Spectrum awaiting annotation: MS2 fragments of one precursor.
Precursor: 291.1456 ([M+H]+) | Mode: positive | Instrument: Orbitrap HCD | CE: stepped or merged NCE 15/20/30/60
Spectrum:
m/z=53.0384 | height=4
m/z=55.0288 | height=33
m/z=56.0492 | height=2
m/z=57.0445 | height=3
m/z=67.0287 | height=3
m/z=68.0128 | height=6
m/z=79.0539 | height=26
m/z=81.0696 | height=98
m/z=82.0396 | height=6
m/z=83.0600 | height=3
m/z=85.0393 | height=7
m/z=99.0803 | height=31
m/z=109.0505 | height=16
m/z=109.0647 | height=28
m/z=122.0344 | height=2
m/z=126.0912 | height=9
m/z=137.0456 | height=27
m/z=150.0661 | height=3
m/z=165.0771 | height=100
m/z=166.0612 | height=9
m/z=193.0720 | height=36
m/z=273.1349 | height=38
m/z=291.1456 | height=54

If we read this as [M+H]+, the neutral should be 291.1456 - 1.0073 = 290.1383 Da.
5 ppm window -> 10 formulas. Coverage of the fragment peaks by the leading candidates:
C14H18N4O3 +1.5 ppm, 100%
C14H26O2S2 +3.1 ppm, 79%
C9H19ClN8O +4.4 ppm, 65%
m/z 55.0288 fits C14H18N4O3 (as C2H3N2+) and rules out C14H26O2S2.
Fragment-based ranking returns C14H18N4O3; error = +1.5 ppm, RDBE = 8.
Fragment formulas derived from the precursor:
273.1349 C14H17N4O2+, loss of water (H2O)
193.0720 C8H9N4O2+, loss of C6H10O
165.0771 C7H9N4O+, loss of C7H10O2
81.0696 C6H9+, loss of C8H10N4O3
55.0288 C2H3N2+, loss of C12H16N2O3
Structural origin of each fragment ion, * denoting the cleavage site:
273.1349 *C1(c2nc(-c3cnc(OCC)cn3)no2)CCCCC1
193.0720 *c1nc(-c2cnc(OCC)cn2)no1
81.0696 *C1(*)CCCCC1
Conclusion: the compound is CCOc1cnc(-c2noc(C3(O)CCCCC3)n2)cn1, formula C14H18N4O3.
